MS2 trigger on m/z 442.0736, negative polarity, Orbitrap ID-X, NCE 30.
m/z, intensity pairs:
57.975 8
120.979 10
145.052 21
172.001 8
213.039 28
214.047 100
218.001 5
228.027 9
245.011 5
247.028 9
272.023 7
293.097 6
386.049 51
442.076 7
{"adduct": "[M-H]-", "neutral_mass": "443.0810", "formula": "C16H16F3N7OS2", "groups": "amide; trifluoromethyl", "smiles": "CCC(=O)N(c1nnc(Sc2nn3c(C(F)(F)F)nnc3c(C)c2C)s1)C1CC1"}
